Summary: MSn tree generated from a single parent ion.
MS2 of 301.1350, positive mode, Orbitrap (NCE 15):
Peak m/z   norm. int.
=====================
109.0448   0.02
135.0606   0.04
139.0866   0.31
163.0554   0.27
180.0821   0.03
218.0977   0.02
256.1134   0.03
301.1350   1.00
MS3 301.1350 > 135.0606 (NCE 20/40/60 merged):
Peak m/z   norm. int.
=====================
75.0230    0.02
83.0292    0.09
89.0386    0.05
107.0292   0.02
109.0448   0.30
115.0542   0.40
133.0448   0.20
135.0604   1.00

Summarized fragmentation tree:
C17H18FN2O2+ -(C8H10N2O2)-> C9H8F+
{"adduct": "[M+H]+", "formula": "C17H17FN2O2", "smiles": "n1oc2c(c1NC(=O)C1CC1c1ccc(F)cc1)CCCC2"}
